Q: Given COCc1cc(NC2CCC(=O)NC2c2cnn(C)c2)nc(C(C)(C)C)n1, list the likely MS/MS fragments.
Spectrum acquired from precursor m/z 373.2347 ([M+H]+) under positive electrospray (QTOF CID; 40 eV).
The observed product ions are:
178.0982	22	C9H12N3O+
181.1257	8
196.1453	100	C10H18N3O+
241.1089	9	C13H13N4O+
243.1612	13	C14H19N4+
261.1480	6	C12H17N6O+
282.1721	6	C16H20N5+
314.1988	17	C17H24N5O+
324.1827	5	C18H22N5O+
328.2146	44	C18H26N5O+
356.2093	46	C19H26N5O2+
373.2364	32	C19H29N6O2+
CCS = 197.4
